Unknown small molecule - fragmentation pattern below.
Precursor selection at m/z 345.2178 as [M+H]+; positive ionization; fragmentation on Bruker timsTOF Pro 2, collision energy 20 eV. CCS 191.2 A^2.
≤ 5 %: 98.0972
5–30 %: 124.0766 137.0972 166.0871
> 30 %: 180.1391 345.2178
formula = C20H28N2O3
smiles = CC(CC(=O)Nc1ccccc1OC)NC1C2CCOC2C12CCC2
